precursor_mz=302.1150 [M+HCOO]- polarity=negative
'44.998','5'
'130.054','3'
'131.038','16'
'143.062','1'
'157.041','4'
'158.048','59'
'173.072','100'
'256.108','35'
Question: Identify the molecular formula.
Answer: C14H15N3O2
Question: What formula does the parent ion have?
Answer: C15H16N3O4-
Question: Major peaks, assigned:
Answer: 256.108 C14H14N3O2-, 173.072 C10H9N2O-, 158.048 C9H6N2O-, 157.041 C9H5N2O-, 130.054 C8H6N2-
Question: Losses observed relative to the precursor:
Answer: CH2O2 (formic acid from the adduct) to 256.108
Question: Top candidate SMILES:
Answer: Cn1c(=O)ccc2ccc(NC(=O)NC3CC3)cc21
Question: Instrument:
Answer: Orbitrap ID-X, MSn scans merged into one pseudo-MS2
Question: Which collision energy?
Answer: NCE 15/20/40/60 merged
